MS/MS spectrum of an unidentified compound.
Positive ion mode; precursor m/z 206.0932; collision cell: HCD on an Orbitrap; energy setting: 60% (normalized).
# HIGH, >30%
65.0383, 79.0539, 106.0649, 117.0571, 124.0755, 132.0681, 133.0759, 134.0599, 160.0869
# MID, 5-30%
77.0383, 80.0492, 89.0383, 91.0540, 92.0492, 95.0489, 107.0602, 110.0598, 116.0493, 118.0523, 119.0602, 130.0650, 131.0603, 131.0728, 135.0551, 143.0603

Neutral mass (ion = [M+H]+): 206.0932 - 1.0073 = 205.0859 Da.
Against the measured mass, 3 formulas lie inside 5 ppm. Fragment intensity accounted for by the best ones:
C7H12FN3O3 -1.7 ppm, 27%
C10H11N3O2 +3.9 ppm, 100%
C8H16NO3P -4.2 ppm, 27%
Since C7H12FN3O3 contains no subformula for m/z 160.0869, and C10H11N3O2 yields C9H10N3+, the latter is preferred.
We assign C10H11N3O2, which fits the MS/MS peaks best (+3.9 ppm; RDBE = 7).
Formulas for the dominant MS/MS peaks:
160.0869 C9H10N3+, loss of formic acid (or H2O + CO) (CH2O2)
143.0603 C9H7N2+, loss of CH5NO2
131.0603 C8H7N2+, loss of C2H5NO2
Structural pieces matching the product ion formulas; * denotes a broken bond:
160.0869 *Cn1nc(C)c2cc(C)cnc21
Our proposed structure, Cc1cnc2c(c1)c(C)nn2CC(=O)O, matches the formula C10H11N3O2.
